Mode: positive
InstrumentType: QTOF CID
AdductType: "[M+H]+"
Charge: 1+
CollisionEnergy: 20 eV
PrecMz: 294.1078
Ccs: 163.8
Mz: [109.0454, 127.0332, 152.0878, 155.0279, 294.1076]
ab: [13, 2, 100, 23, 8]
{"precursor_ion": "C14H17FN3OS+", "fragments": "155.0279 C6H7N2OS+; 152.0878 C9H11FN+; 109.0454 C7H6F+", "formula": "C14H16FN3OS", "rdbe": "8", "groups": "amide, tertiary amine, benzene ring, thiazole, aryl fluoride", "smiles": "CN(CC(=O)N(C)c1nccs1)Cc1cccc(F)c1"}
